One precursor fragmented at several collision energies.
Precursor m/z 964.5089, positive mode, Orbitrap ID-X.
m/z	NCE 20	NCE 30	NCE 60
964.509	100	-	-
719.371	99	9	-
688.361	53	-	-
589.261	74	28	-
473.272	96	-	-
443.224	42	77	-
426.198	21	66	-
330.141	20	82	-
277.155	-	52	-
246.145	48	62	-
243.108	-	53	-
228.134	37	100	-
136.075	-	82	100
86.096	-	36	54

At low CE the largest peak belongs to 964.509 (C43H70N11O14+); by high CE, 136.075 (C8H10NO+) is largest.
What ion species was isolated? [M+H]+. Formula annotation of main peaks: 589.261 C27H37N6O9+, 473.272 C20H37N6O7+, 277.155 C15H21N2O3+, 246.145 C10H20N3O4+, 228.134 C10H18N3O3+, 136.075 C8H10NO+, 86.096 C5H12N+. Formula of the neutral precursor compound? C43H69N11O14. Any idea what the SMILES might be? c1(O)ccc(CC(N)C(=O)NC(CC(C)C)C(=O)NC(CO)C(=O)NCC(=O)NC(C)C(=O)NC(CC(N)=O)C(=O)NC(CC(C)C)C(=O)NC(CC(N)=O)C(=O)NC(CC(C)C)C(=O)O)cc1. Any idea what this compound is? Carcinoembryonic Antigen CEA.
